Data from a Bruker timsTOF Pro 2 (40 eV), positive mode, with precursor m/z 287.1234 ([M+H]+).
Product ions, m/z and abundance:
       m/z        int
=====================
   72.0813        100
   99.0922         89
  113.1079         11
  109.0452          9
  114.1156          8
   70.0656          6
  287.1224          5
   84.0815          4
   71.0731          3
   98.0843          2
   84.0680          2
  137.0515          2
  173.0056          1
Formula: C13H19FN2O2S
Groups: tertiary amine, sulfonamide, benzene ring, piperazine, aryl fluoride
Name: 1-ethyl-4-(4-fluoro-3-methylbenzenesulfonyl)piperazine
Smiles: CCN1CCN(S(=O)(=O)c2ccc(F)c(C)c2)CC1
